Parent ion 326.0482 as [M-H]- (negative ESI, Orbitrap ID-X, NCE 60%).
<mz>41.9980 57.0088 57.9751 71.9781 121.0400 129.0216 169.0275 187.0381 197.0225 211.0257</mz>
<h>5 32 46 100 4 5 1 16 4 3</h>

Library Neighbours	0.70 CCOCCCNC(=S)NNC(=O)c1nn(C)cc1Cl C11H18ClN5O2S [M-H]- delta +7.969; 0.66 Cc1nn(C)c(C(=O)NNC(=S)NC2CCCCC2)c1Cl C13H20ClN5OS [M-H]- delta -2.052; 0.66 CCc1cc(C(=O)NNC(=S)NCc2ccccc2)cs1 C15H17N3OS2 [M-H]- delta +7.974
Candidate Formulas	C12H14ClN5O2S (-0.6 ppm), C17H10FNO5 (+3.6 ppm), C13H15ClN3O3P (+4.6 ppm); 43 CHNOPSFCl formulas within 5 ppm
Formula	C12H14ClN5O2S
Precursor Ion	C12H13ClN5O2S-
Smiles	Cc1c(Cl)c(C(=O)NNC(=S)NCc2ccco2)nn1C
